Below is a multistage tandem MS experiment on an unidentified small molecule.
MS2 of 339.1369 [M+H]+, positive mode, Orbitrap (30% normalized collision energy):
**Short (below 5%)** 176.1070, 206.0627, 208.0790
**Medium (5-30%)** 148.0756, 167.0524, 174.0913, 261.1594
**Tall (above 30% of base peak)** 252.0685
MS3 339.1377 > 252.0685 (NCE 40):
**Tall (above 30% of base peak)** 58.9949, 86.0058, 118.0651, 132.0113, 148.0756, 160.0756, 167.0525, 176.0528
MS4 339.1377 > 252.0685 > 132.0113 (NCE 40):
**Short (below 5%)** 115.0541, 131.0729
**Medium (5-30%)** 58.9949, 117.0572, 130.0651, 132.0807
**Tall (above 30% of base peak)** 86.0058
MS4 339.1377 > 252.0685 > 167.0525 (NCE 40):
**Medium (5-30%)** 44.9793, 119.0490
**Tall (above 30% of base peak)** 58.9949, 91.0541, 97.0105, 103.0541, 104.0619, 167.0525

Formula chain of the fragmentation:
C16H23N2O4S+ -(C4H9NO)-> C12H14NO3S+ -(C8H8O)-> C4H6NO2S+
C16H23N2O4S+ -(C4H9NO)-> C12H14NO3S+ -(C3H3NO2)-> C9H11OS+
{"formula": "C16H22N2O4S", "smiles": "COc1ccc(C2NC(C(=O)O)CS2)cc1CN1CCOCC1"}
